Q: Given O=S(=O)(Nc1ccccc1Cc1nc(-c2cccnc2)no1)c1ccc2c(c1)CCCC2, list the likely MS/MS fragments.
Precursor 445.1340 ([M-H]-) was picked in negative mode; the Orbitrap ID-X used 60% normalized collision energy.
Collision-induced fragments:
(41.998 4%)
(63.962 47%) O2S-
(117.045 3%)
(147.081 5%)
(195.047 100%)
